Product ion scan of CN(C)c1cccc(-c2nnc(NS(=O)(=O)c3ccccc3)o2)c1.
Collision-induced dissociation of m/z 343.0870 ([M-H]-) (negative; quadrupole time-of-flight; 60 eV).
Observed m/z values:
181.0076 999
103.9687 335
141.0012 322 C6H5O2S-
117.0461 289 C7H5N2-
77.0397 151 C6H5-
93.0347 131
63.9635 48 O2S-
87.9735 46
CCS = 185.1
